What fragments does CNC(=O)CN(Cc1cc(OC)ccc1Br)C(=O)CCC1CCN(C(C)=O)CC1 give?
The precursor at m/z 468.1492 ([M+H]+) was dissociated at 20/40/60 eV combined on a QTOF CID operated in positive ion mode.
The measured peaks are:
big peaks [above 30% of base peak]	140.1076 [C8H14NO+]	198.9759 [C8H8BrO+]	228.0027 [C9H11BrNO+]	437.1075 [C20H26BrN2O4+]
mid-size peaks [5-30%]	287.0396 [C11H16BrN2O2+]	468.1499 [C21H31BrN3O4+]
small peaks [below 5%]	168.9654 [C7H6Br+]	182.1183 [C10H16NO2+]
Collision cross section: 193.5
